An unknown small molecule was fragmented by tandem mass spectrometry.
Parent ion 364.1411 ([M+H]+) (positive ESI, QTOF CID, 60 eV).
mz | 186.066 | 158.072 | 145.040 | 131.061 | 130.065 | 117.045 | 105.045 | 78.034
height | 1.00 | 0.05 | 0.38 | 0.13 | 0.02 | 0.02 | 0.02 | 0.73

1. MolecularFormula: C19H17N5O3
2. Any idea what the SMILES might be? COCc1nc2cc(NC(=O)c3cnn(-c4ccccn4)c3C)ccc2o1
